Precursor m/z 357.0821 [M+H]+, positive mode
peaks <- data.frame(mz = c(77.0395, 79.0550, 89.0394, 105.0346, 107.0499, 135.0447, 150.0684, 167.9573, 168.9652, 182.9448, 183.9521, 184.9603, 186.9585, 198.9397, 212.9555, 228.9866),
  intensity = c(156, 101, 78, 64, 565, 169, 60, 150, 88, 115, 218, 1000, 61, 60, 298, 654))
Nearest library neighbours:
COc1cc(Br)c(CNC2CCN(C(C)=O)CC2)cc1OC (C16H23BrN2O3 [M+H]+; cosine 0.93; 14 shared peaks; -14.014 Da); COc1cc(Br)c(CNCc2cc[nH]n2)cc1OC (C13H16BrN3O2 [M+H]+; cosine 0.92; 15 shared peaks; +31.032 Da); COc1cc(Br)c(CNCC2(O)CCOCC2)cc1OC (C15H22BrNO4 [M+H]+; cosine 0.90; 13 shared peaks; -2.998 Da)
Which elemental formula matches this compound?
C15H21BrN2O3
Assigned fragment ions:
228.9866 C9H10BrO2+, 212.9555 C8H6BrO2+, 184.9603 C7H6BrO+, 183.9521 C7H5BrO+, 167.9573 C7H5Br+, 135.0447 C8H7O2+, 107.0499 C7H7O+, 77.0395 C6H5+
Which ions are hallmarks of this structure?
107.0499 = hydroxybenzyl; 77.0395 = phenyl
Top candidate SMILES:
COc1cc(Br)c(CNC2CCCCNC2=O)cc1OC
Proposed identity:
3-{[(2-bromo-4,5-dimethoxyphenyl)methyl]amino}azepan-2-one
Instrument:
Bruker timsTOF Pro 2
CE:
60 eV
Collision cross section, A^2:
174.8
